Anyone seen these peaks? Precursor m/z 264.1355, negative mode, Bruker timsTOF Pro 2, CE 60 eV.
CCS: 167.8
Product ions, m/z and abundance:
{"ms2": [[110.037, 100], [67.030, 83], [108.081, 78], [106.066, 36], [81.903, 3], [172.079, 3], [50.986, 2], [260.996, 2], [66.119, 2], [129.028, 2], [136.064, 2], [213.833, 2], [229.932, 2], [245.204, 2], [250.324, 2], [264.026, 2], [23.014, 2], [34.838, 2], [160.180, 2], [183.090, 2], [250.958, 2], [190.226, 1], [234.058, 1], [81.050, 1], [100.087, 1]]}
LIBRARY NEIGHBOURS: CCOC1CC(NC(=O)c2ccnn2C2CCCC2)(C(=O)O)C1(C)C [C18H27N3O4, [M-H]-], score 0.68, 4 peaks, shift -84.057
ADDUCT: [M-H]-
CANDIDATE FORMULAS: C13H19N3O3 (+0.5 ppm), C10H20FN3O4 (-3.8 ppm), C12H24ClNO3 (-6.4 ppm), C11H16FN7 (-8.8 ppm); 11 CHNOPSFCl formulas within 10 ppm
FORMULA: C13H19N3O3
FRAGMENTS: 110.037 C4H4N3O-; 106.066 C7H8N-; 67.030 C3H3N2-
SMILES: CC(CNC(=O)c1ccnn1C1CCCC1)C(=O)O
NAME: 3-[(1-cyclopentyl-1H-pyrazol-5-yl)formamido]-2-methylpropanoic acid
